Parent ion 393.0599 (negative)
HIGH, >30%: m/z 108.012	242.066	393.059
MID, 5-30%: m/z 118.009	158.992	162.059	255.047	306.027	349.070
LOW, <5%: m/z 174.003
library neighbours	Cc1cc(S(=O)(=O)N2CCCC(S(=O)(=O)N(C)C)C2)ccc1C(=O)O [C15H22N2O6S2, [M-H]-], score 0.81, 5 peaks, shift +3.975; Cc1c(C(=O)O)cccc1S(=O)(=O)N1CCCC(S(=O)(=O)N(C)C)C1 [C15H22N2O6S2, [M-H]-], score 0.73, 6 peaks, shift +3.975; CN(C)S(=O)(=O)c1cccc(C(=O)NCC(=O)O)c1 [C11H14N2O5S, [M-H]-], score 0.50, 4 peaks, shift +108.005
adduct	[M-H]-
candidate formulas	C14H19FN2O6S2 (+0.8 ppm), C13H18N2O10S (-2.6 ppm), C10H10F4N10OS (-6.1 ppm); 215 CHNOPSFCl formulas within 10 ppm
formula	C14H19FN2O6S2
fragments	306.027 C11H13FNO4S2-, 242.066 C11H13FNO2S-, 108.012 C2H6NO2S-
smiles	CN(C)S(=O)(=O)C1CCCN(S(=O)(=O)c2cc(F)cc(C(=O)O)c2)C1
instrument	Bruker timsTOF Pro 2
collision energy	stepped 20/40/60 eV
ccs	189.3
